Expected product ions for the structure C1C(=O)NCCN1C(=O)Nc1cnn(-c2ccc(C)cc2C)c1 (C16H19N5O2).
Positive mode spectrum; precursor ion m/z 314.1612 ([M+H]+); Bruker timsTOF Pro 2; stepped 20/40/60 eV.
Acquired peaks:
"mass","RA","annotation"
"99.0560","203","C4H7N2O+"
"103.0548","46","C8H7+"
"117.0578","48",""
"132.0811","56",""
"159.0922","73","C10H11N2+"
"171.0864","185",""
"172.0747","86",""
"187.0894","51",""
"199.0746","186",""
"214.0984","999","C12H12N3O+"
"314.1620","458","C16H20N5O2+"
CCS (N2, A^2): 184.9
